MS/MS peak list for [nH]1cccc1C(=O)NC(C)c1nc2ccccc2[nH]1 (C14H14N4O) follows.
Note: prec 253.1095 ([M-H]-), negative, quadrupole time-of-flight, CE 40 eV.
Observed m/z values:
low [<5%]: 91.029. mid [5-30%]: 109.041	144.069. high [>30%]: 117.046	143.061	160.088.
Ion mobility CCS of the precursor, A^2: 159.6
